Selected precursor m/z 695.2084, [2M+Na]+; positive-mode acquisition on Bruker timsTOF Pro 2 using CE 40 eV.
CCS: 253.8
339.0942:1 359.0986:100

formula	C17H15F3N2O2
